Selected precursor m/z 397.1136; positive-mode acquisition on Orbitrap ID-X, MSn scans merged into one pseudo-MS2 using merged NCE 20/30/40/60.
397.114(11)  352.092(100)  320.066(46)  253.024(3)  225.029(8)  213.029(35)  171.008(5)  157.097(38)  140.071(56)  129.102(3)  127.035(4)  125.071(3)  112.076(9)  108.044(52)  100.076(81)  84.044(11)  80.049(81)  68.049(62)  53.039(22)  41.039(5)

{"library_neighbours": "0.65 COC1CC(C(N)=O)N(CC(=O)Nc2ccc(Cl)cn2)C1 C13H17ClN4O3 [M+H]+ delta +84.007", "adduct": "[M+H]+", "formula": "C17H18F2N4O3S", "neutral_losses": "CH3NO (formamide (or NH3 + CO)) to 352.092", "smiles": "C1(OC)CC(C(N)=O)N(CC(=O)Nc2nc(-c3ccc(F)c(F)c3)cs2)C1"}
